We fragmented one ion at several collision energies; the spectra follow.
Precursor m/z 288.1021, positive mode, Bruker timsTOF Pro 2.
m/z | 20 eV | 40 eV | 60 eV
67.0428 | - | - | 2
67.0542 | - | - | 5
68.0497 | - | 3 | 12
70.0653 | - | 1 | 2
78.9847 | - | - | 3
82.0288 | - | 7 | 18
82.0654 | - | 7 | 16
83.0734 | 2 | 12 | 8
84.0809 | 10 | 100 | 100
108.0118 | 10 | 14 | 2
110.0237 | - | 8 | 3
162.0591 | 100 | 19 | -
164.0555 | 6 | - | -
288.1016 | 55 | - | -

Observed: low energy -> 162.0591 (C6H12NO2S+) base peak; high energy -> 84.0809 (C5H10N+) base peak.
ADDUCT: [M+H]+
FORMULA: C11H17N3O4S
SMILES: Cc1cc(C(=O)NC2CCCN(S(C)(=O)=O)C2)on1
